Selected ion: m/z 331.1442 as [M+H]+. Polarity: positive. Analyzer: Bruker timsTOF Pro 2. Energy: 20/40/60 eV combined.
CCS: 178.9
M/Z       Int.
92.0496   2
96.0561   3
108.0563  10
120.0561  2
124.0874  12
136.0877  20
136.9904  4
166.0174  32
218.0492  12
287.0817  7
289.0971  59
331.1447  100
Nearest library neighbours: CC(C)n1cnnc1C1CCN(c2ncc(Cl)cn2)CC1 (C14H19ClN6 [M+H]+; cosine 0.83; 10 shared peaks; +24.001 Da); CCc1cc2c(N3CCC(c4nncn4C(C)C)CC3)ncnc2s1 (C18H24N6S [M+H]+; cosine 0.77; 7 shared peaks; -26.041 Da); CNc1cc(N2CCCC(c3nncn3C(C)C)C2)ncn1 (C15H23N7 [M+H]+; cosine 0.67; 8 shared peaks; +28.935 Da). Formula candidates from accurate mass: C14H28Cl2O4 (+1.4 ppm), C16H19ClN6 (+2.9 ppm), C10H20F2N4O6 (+5.6 ppm); 58 CHNOPSFCl formulas within 10 ppm. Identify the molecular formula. C16H19ClN6. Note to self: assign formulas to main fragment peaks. 289.0971 C13H14ClN6+; 218.0492 C11H9ClN3+; 166.0174 C7H5ClN3+; 136.0877 C7H10N3+; 124.0874 C6H10N3+. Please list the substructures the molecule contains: nitrile, pyridine, piperidine, aryl chloride. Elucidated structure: CC(C)n1cnnc1C1CCN(c2ncc(C#N)cc2Cl)CC1. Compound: 5-chloro-6-{4-[4-(propan-2-yl)-4H-1,2,4-triazol-3-yl]piperidin-1-yl}pyridine-3-carbonitrile.
